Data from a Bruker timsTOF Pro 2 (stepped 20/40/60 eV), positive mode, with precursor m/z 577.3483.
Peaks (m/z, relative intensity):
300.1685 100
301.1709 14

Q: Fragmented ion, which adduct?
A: [2M+Na]+
Q: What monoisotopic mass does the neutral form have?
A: 277.1790
Q: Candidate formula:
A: C15H23N3O2
Q: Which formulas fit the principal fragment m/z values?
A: 300.1685 C15H23N3NaO2+
